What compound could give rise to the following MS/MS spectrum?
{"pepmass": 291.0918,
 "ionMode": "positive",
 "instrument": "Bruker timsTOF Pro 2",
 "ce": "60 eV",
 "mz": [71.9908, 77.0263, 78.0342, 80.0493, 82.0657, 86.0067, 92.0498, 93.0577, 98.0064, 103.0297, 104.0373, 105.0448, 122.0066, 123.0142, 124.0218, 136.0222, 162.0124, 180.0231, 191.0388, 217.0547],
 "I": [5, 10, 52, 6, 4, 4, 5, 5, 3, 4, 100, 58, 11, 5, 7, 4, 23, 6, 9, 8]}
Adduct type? [M+H]+. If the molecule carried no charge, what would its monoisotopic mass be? 290.0837. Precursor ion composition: C13H15N4O2S+. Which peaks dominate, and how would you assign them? 162.0124 C7H4N3S+, 78.0342 C5H4N+, 77.0263 C5H3N+. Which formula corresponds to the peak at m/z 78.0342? C5H4N+. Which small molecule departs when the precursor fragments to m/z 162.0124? C6H11NO2. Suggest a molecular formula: C13H14N4O2S. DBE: 9. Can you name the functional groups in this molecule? carboxylic acid, aniline nitrogen, pyridine, piperidine. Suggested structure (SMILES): O=C(O)C1CCCN(c2nnc(-c3ccccn3)s2)C1. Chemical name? 1-[5-(pyridin-2-yl)-1,3,4-thiadiazol-2-yl]piperidine-3-carboxylic acid.
